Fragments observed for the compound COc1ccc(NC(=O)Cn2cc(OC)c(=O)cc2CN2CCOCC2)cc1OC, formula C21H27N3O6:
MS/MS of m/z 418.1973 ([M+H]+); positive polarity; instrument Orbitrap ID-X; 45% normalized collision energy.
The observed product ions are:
          MZ     I(rel) %        label
     70.0647            5       C4H8N+
    100.0751          100     C5H10NO+
    126.0543           10     C6H8NO2+
    138.0548            4     C7H8NO2+
    153.0783            3    C8H11NO2+
    163.0621           14     C9H9NO2+
    225.1236            5  C11H17N2O3+
    265.1186            3  C13H17N2O4+
    319.1286           87  C16H19N2O5+
    418.1976            6  C21H28N3O6+
